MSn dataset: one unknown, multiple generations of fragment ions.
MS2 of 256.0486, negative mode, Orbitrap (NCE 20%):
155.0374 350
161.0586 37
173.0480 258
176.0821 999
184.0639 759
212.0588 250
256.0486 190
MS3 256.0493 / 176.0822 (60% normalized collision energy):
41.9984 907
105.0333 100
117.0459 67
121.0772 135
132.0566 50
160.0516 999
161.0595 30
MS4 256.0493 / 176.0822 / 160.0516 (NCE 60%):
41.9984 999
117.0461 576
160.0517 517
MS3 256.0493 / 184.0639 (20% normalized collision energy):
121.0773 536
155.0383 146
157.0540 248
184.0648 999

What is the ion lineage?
C10H11ClN3O3-, minus CHClO2 gives C9H10N3O-, minus CH4 gives C8H6N3O-
C10H11ClN3O3-, minus C2O3 gives C8H11ClN3-
{"adduct": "[M-H]-", "formula": "C10H12ClN3O3", "smiles": "CC(C)c1ncc(Cl)c(C(=O)NCC(=O)O)n1"}
